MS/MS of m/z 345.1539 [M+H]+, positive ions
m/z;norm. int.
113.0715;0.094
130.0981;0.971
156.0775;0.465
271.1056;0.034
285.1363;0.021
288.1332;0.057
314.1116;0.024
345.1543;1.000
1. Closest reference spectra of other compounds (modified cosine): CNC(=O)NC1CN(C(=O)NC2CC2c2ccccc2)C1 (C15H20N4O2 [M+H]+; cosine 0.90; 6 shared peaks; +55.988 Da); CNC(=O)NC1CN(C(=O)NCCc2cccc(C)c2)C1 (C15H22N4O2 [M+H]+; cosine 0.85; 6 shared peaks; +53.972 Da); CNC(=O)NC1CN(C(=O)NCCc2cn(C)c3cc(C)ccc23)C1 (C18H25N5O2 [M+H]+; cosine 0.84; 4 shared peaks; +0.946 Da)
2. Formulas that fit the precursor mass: C8H19F3N10S (-0.2 ppm), C15H19F3N4O2 (+1.8 ppm), C15H24F4O2S (+9.6 ppm); 65 CHNOPSFCl formulas within 10 ppm
3. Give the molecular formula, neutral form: C15H19F3N4O2
4. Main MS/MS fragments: 156.0775 C6H10N3O2+, 130.0981 C5H12N3O+, 113.0715 C5H9N2O+
5. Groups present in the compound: urea; benzene ring; trifluoromethyl
6. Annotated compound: 3-[(methylcarbamoyl)amino]-N-{2-[4-(trifluoromethyl)phenyl]ethyl}azetidine-1-carboxamide
7. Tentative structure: CNC(=O)NC1CN(C(=O)NCCc2ccc(C(F)(F)F)cc2)C1
8. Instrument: Bruker timsTOF Pro 2
9. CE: 20 eV
10. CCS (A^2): 170.0
